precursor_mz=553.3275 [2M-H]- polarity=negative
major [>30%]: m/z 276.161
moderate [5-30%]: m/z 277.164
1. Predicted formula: C16H23NO3
2. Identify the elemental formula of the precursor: C32H45N2O6-
3. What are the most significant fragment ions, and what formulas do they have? 276.161 C16H22NO3-
4. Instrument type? Bruker timsTOF Pro 2
5. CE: 20 eV
6. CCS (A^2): 232.3
